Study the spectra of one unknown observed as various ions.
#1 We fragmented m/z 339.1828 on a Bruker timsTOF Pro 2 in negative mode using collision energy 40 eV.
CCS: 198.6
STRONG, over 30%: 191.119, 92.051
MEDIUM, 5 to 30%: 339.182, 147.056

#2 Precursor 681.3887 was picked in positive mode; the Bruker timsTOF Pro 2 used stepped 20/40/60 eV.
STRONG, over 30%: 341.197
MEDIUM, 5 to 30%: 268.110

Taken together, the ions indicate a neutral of 340.1901 from 339.1828 as [M-H]-; 340.1907 from 681.3887 as [2M+H]+.
FORMULA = C19H24N4O2
FRAGMENTS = from the [2M+H]+ precursor, 341.197 C19H25N4O2+; 268.110 C15H14N3O2+
SMILES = CCC(C)NC(=O)c1ccc(NC(=O)C2CCn3cncc3C2)cc1
